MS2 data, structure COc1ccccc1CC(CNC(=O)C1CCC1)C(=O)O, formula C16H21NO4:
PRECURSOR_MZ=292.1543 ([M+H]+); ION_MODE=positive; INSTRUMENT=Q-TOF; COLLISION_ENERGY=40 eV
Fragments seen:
strong (>30%): 175.0762 [C11H11O2+] 147.0812 [C10H11O+] 121.0657 [C8H9O+] 91.0553 [C7H7+]
medium (5-30%): 163.0758 [C10H11O2+] 135.0812 [C9H11O+] 132.0580 [C9H8O+] 119.0865 [C9H11+] 117.0706 [C9H9+] 115.0554 [C9H7+] 107.0501 [C7H7O+]
weak (<5%): 145.0649 [C10H9O+] 131.0497 [C9H7O+] 129.0703 [C10H9+] 128.0630 [C10H8+] 119.0496 [C8H7O+]
CCS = 164.6
